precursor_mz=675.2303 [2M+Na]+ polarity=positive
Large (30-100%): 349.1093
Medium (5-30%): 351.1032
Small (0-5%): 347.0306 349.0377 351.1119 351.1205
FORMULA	C17H18N4OS
PRECURSOR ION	C34H36N8NaO2S2+
FRAGMENTS	349.1093 C17H18N4NaOS+
INSTRUMENT	Bruker timsTOF Pro 2
COLLISION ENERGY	40 eV
CCS	246.3
